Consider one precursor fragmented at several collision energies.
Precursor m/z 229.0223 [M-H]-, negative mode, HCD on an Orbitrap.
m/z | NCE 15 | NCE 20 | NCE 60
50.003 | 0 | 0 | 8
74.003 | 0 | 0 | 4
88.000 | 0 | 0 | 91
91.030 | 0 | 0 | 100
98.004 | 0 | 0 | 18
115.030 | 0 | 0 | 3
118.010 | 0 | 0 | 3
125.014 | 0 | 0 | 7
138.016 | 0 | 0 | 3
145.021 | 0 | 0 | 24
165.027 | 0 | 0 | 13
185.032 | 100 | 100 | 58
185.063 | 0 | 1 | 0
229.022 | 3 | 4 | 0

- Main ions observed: 185.032 C8H4F3N2-; 165.027 C8H3F2N2-; 145.021 C8H2FN2-; 98.004 C7N-
- Write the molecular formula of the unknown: C9H5F3N2O2
- Proposed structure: c1(C(=O)O)c(C(F)(F)F)nc2ccccn12
